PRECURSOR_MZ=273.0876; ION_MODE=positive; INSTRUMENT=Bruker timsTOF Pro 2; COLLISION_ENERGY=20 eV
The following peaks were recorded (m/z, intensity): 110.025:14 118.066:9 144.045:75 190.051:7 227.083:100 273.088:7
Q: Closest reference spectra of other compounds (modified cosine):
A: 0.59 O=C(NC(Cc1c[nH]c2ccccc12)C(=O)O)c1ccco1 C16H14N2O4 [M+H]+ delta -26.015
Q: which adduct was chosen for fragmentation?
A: [M+H]+
Q: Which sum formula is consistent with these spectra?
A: C14H12N2O4
Q: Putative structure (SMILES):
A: Cc1cc(C(=O)N2CC(C(=O)O)c3ccccc32)no1
